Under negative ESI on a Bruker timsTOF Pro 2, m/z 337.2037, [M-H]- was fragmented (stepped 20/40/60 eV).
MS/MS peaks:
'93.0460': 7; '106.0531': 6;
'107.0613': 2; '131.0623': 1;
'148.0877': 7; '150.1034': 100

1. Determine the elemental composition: C20H26N4O
2. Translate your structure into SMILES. O=C(NC(c1ccccc1)C1CCC1)N1CCC(c2c[nH]cn2)CC1
